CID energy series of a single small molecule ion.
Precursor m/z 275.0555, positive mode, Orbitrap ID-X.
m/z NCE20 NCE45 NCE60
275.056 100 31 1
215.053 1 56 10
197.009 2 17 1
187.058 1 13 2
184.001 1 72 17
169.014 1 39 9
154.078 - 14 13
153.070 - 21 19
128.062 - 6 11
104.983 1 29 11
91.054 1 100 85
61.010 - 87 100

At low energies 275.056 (C15H15OS2+) dominates the spectrum; 61.010 (C2H5S+) does so at high energies.
Precursor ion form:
[M+H]+
Can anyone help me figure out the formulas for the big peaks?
215.053 C13H11OS+, 197.009 C9H9OS2+, 187.058 C12H11S+, 184.001 C8H8OS2+, 169.014 C8H9S2+, 154.078 C12H10+, 153.070 C12H9+, 128.062 C10H8+
Top-ranked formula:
C15H14OS2
Top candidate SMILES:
O=C1C(=Cc2ccccc2)CCC1=C1SCCS1
